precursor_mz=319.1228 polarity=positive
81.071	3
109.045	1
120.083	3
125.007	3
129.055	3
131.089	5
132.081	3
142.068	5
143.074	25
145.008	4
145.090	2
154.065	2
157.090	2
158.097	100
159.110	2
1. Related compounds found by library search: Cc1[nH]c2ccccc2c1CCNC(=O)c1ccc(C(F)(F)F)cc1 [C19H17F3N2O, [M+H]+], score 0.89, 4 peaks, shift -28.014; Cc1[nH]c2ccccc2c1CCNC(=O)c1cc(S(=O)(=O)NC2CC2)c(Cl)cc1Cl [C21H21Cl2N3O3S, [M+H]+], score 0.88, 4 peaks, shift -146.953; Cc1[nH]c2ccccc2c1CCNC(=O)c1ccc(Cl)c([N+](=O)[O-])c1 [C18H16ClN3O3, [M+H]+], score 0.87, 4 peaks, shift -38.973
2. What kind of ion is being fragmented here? [M+H]+
3. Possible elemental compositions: C13H12F2N8 (+0.7 ppm), C15H18N4O2S (+1.5 ppm), C12H20Cl2N6 (+9.0 ppm); 60 CHNOPSFCl formulas within 10 ppm
4. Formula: C15H18N4O2S
5. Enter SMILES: Cc1cccc2[nH]cc(CCNS(=O)(=O)c3cnn(C)c3)c12
6. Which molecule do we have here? 1-methyl-N-[2-(4-methyl-1H-indol-3-yl)ethyl]-1H-pyrazole-4-sulfonamide
7. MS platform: Bruker timsTOF Pro 2
8. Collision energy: 40 eV
9. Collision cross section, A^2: 242.2
